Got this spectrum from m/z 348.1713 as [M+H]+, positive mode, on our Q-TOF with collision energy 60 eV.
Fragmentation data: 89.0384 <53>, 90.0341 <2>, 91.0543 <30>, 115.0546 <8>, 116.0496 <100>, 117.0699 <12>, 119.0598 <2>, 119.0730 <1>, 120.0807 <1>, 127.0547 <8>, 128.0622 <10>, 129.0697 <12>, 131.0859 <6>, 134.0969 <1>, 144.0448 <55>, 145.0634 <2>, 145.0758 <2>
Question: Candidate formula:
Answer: C21H21N3O2
Question: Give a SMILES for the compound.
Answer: C(#N)c1cc(C(=O)NCC2CC(=O)N(C)C2c2ccccc2)ccc1C
